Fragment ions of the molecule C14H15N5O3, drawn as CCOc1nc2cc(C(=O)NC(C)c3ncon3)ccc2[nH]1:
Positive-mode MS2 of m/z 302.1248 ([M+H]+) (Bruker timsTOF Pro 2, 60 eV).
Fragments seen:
strong (>30%): 105.045 [C6H5N2+] 133.040 [C7H5N2O+] 134.048 161.035 [C8H5N2O2+]
medium (5-30%): 78.034 107.061 [C6H7N2+] 204.078 [C10H10N3O2+]
weak (<5%): 80.051 92.050 106.029 131.061 [C8H7N2+] 160.051 [C8H6N3O+] 177.066 [C9H9N2O2+] 178.061 [C8H8N3O2+]
Ion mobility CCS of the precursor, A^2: 178.9
